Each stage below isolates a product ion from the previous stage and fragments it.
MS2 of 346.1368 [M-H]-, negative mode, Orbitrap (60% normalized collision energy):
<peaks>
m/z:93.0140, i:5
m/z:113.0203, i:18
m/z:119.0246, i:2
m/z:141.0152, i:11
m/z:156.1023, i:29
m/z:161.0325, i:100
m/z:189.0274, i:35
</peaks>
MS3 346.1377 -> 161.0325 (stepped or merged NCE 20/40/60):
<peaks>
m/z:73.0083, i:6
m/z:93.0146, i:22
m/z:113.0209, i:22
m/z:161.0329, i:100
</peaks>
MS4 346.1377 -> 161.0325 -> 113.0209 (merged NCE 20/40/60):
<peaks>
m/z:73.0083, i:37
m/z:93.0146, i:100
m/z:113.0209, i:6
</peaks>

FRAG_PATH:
C15H19F3N3O3- -(C9H15NO3)-> C6H4F3N2- -(FHN2)-> C6H3F2-
{"formula": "C15H20F3N3O3", "smiles": "Cn1nc(C(F)(F)F)cc1CC(=O)N1CCCC(CCC(=O)O)C1"}
